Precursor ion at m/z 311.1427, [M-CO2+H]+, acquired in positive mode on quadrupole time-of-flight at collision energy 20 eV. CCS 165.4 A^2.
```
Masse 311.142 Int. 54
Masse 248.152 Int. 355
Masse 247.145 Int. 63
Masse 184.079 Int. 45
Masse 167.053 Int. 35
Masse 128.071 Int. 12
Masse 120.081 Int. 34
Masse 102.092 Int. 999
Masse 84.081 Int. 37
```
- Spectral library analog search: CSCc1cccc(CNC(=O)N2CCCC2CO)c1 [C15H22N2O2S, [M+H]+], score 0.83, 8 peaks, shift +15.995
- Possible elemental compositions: C16H22N2O5S (+0.9 ppm), C13H23FN2O6S (-2.4 ppm), C19H18F4O2 (+2.7 ppm), C14H21F3N2O3S (+7.8 ppm), C10H20F2N8S2 (+9.1 ppm); 90 CHNOPSFCl formulas within 10 ppm
- Chemical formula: C16H22N2O5S
- Annotate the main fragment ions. 120.081 C8H10N+; 102.092 C5H12NO+; 84.081 C5H10N+
- Propose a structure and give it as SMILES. O=C(O)c1cccc(OCCN2CCN(S(=O)(=O)C3CC3)CC2)c1
- Name: 3-{2-[4-(cyclopropanesulfonyl)piperazin-1-yl]ethoxy}benzoic acid
